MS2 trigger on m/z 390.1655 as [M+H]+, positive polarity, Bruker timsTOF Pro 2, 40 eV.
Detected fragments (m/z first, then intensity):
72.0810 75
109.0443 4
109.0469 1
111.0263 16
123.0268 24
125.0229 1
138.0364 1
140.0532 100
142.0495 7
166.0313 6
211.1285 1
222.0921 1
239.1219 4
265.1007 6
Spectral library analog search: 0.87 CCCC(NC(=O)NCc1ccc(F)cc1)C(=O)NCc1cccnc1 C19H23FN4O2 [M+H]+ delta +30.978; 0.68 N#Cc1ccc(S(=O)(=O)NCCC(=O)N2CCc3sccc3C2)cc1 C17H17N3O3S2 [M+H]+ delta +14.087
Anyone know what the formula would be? C20H24FN3O2S
Determine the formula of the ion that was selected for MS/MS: C20H25FN3O2S+
Which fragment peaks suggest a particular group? 109.0443 = fluorobenzyl
Hydrogen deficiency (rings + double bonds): 10
Molecular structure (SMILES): C(=O)(NCc1ccc(F)cc1)NC(CCC)C(=O)N1CCc2sccc2C1
